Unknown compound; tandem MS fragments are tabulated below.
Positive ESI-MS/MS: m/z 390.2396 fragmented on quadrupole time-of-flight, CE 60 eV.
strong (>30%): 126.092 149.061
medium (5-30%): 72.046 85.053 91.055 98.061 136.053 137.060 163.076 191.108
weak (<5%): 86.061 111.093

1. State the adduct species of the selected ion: [M+H]+
2. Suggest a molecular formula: C21H31N3O4
3. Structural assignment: C1CC(N(C)C(=O)NCC(C)(C)c2ccc3c(c2)OCCO3)C2CN1CCO2
